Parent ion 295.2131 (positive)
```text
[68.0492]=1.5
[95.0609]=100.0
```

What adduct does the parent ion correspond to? [M+H]+. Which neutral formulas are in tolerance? C15H26N4O2 (+0.8 ppm), C8H26N10S (-1.5 ppm), C10H27ClN8 (+3.7 ppm), C14H30O6 (+5.4 ppm), C11H22N10 (+10.0 ppm); 10 CHNOPSFCl formulas within 10 ppm. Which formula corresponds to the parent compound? C15H26N4O2. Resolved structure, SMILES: Cn1cc(CN2CCN(CC3(O)CCOCC3)CC2)cn1. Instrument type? Bruker timsTOF Pro 2. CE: 60 eV. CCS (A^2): 176.7.
